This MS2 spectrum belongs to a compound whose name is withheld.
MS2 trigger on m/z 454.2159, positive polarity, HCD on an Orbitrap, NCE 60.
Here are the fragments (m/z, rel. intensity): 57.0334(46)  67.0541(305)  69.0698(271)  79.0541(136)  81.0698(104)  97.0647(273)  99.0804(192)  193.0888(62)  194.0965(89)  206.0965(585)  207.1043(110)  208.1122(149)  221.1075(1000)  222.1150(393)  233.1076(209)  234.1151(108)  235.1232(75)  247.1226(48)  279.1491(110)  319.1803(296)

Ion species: [M+H]+. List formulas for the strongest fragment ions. 319.1803 C21H23N2O+, 221.1075 C15H13N2+, 206.0965 C15H12N+, 97.0647 C6H9O+, 67.0541 C5H7+. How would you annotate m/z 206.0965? C15H12N+. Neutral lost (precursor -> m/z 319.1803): C4H9NO2S. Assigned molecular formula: C25H31N3O3S. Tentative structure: O=S1(=O)CCN(Cc2cc(NCC3CCOCC3)c3[nH]c(-c4ccccc4)cc3c2)CC1.
